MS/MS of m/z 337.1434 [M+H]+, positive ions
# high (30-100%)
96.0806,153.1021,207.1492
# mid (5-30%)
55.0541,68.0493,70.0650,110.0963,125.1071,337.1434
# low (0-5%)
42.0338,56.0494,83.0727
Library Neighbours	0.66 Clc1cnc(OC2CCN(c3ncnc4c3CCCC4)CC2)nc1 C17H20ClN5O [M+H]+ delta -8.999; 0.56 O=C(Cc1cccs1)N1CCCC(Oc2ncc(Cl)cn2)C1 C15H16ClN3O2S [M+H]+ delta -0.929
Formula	C16H21ClN4O2
Precursor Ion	C16H22ClN4O2+
Smiles	O=C1C(N2CCC(Oc3ncc(Cl)cn3)CC2)CCN1C1CC1
Instrument	Orbitrap ID-X, MSn scans merged into one pseudo-MS2
Collision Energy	merged NCE 15/20/30/40/60
